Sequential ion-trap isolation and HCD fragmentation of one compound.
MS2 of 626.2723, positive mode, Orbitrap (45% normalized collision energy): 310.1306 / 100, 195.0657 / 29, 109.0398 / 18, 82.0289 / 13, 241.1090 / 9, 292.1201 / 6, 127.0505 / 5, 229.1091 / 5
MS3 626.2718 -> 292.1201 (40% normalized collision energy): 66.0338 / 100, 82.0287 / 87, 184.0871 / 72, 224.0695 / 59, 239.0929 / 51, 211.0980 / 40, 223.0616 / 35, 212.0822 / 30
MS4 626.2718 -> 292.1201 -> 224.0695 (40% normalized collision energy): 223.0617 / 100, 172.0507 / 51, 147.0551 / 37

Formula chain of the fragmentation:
C33H36N7O6+ -(C17H22N2O5)-> C16H14N5O+
Adduct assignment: [M+H]+. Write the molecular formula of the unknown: C33H35N7O6. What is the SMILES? C=CC(=O)Nc1cc(Nc2ncc(C(=O)Nc3cc(NC(=O)c4cc(OC)c(OC)c(OC)c4)ccc3C)c(NC)n2)ccc1C. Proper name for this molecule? CHMFL-BMX-078.
